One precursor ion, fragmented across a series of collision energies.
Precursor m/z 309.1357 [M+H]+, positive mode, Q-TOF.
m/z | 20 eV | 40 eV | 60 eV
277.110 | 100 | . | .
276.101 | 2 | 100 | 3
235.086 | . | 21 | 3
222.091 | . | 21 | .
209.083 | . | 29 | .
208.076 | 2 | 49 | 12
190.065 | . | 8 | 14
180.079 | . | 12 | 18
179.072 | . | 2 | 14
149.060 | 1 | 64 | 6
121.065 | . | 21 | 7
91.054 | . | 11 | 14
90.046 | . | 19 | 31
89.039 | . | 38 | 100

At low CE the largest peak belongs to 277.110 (C16H13N4O+); by high CE, 89.039 (C7H5+) is largest.
Provide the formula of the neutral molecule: C17H16N4O2
Can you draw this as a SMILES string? COCc1cccc(C(=O)Nc2cccc(-c3nnc[nH]3)c2)c1
